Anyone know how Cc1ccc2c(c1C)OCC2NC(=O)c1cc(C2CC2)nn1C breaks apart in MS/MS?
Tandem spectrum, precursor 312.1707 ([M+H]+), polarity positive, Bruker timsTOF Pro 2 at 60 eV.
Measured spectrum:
BIG PEAKS [> 30 %]: 95.0611	138.0667
MID-SIZE PEAKS [5–30 %]: 80.0504	83.0613	91.0551	119.0862	123.0923
Ion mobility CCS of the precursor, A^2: 186.8
